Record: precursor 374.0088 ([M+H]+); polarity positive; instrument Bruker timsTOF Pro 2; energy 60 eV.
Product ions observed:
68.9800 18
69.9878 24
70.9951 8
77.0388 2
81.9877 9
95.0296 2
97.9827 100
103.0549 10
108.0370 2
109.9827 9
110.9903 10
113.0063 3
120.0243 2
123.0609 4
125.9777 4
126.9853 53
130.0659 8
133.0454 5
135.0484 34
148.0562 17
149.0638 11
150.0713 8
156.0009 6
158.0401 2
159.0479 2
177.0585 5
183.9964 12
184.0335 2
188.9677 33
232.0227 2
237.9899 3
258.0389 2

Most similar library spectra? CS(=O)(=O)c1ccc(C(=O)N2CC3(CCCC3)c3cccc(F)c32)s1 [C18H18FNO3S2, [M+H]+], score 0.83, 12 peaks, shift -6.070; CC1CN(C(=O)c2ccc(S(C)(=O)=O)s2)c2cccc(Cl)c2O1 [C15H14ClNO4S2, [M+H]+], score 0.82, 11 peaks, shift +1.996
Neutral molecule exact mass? 373.0009
Formulas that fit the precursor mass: C15H13ClFNO3S2 (+1.6 ppm), C14H8ClF3N3O2P (+5.5 ppm), C15H10ClF2NO4S (+7.5 ppm); 157 CHNOPSFCl formulas within 10 ppm
What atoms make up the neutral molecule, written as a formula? C15H13ClFNO3S2
Structure, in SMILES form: N1(C(=O)c2ccc(S(C)(=O)=O)s2)CCCc2cc(F)cc(Cl)c21
Compound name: 8-chloro-6-fluoro-1-(5-methanesulfonylthiophene-2-carbonyl)-1,2,3,4-tetrahydroquinoline
